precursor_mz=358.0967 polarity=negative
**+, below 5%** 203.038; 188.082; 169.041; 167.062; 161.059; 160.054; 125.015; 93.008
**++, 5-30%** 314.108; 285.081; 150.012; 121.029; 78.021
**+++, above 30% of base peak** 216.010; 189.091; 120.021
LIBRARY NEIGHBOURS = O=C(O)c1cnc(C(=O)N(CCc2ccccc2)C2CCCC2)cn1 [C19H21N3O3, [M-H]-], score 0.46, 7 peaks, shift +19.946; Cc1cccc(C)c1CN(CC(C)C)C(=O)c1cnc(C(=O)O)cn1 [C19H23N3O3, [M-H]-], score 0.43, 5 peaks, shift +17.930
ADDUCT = [M-H]-
FORMULA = C18H18ClN3O3
FRAGMENTS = 314.108 C17H17ClN3O-, 285.081 C16H14ClN2O-, 150.012 C8H5ClN-, 120.021 C5H2N3O-
SMILES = c1nc(C(=O)O)cnc1C(=O)N(Cc1ccccc1Cl)C1CCCC1
INSTRUMENT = Bruker timsTOF Pro 2
COLLISION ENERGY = 40 eV
CCS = 200.3
